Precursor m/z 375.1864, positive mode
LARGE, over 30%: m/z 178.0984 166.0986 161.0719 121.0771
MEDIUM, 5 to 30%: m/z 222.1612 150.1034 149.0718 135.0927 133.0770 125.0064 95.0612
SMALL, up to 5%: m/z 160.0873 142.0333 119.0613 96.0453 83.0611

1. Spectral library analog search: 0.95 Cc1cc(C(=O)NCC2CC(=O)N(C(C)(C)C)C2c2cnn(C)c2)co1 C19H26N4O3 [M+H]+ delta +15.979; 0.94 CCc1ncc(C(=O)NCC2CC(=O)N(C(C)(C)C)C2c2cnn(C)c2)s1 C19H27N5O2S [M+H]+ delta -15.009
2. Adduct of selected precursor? [M+H]+
3. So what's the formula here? C19H26N4O2S
4. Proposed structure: Cc1cc(C(=O)NCC2CC(=O)N(C(C)(C)C)C2c2cnn(C)c2)cs1
5. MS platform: Bruker timsTOF Pro 2
6. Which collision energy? 40 eV
7. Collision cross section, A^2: 191.9
